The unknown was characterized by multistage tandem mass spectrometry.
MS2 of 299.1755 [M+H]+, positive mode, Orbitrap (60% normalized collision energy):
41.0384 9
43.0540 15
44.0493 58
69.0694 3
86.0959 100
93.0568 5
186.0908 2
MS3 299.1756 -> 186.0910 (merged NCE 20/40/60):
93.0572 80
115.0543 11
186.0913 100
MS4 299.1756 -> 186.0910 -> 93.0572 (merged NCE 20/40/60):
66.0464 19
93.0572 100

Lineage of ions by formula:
C18H23N2O2+ -(C6H11NO)-> C12H12NO+ -(C6H5O)-> C6H7N+
What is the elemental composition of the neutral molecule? C18H22N2O2. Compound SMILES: CC(C)CC(N)C(=O)Nc1ccc(Oc2ccccc2)cc1. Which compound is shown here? (2S)-2-amino-4-methyl-N-(4-phenoxyphenyl)pentanamide.
